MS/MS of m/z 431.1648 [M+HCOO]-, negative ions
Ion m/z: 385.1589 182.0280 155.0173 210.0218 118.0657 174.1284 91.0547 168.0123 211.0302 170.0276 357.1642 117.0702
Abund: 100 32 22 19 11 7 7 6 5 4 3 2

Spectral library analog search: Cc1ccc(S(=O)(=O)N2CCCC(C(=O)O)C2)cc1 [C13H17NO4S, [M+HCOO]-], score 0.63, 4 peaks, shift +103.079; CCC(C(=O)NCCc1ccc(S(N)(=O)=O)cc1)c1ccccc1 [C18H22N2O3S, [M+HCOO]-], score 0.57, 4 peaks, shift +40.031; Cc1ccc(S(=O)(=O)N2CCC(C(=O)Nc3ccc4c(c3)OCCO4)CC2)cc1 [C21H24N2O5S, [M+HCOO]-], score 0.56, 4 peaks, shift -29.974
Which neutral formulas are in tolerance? C21H26N2O3S (+0.5 ppm), C15H29Cl2FN4O2 (+3.7 ppm), C14H23FN8O2S (+4.5 ppm), C26H26OS (-9.9 ppm); 99 CHNOPSFCl formulas within 10 ppm
Determine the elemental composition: C21H26N2O3S
Which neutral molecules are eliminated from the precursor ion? CH2O2 (formic acid from the adduct) to 385.1589
Structure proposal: CS(=O)(=O)c1ccc(NCC(=O)N2CCC(Cc3ccccc3)CC2)cc1
State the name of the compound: 1-(4-benzylpiperidin-1-yl)-2-[(4-methanesulfonylphenyl)amino]ethan-1-one
Which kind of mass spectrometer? Bruker timsTOF Pro 2
CE: 40 eV
CCS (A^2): 217.3
